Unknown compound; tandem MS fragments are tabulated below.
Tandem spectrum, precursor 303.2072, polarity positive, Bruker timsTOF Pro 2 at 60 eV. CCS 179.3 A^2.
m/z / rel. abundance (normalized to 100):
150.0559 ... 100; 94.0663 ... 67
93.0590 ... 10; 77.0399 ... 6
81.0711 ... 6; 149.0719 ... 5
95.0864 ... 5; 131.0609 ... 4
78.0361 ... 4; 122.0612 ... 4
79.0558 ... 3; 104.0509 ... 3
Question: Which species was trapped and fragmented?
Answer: [M+H]+
Question: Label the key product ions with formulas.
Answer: 150.0559 C8H8NO2+, 94.0663 C6H8N+, 93.0590 C6H7N+
Question: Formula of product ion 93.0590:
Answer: C6H7N+
Question: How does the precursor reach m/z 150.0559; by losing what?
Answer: C10H19N
Question: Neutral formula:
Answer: C18H26N2O2
Question: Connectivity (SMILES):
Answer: C1C(NC(=O)c2c(C)cc(C)[nH]c2=O)CCC2CCCCC12
